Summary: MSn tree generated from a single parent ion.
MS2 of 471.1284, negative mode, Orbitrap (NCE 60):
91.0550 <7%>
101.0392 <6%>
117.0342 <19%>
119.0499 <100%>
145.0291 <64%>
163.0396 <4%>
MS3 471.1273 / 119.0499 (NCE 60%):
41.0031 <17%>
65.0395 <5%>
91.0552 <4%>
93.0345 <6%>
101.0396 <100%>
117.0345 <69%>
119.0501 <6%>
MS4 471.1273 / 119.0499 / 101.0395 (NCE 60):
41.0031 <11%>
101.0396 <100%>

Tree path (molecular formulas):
C24H23O10-, minus C16H16O9 gives C8H7O-, minus H2O gives C8H5-
Selected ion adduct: [M-H]-
What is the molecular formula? C24H24O10
Predicted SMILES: c1cc(O)ccc1C=CC(=O)OCC1OC(OC(=Cc2ccccc2)C(=O)O)C(O)C(O)C1O
